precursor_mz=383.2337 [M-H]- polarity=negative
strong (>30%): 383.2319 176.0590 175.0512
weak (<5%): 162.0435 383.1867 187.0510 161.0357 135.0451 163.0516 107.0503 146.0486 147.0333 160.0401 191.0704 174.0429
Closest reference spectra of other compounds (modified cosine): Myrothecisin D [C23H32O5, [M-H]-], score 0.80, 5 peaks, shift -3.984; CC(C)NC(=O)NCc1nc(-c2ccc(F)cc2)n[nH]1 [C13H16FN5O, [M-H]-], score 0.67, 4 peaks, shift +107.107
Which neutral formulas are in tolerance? C23H32N2O3 (-0.8 ppm), C14H34FN6O3P (-1.1 ppm), C19H36F3O2P (+1.2 ppm), C15H34ClFN6O2 (-1.6 ppm), C16H37FN4OS2 (+4.4 ppm); 20 CHNOPSFCl formulas within 5 ppm
MolecularFormula: C23H32N2O3
What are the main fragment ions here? 176.0590 C9H8N2O2-; 175.0512 C9H7N2O2-; 162.0435 C8H6N2O2-
Compound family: Isoindoles and derivatives / Isoindoles
Annotated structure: CC1CCC2C(C)(C)C(O)CCC2(C)C12Cc1c(O)cc3c(c1O2)C(N)=NC3
Instrument: Orbitrap ID-X
Energy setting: merged NCE 20/60
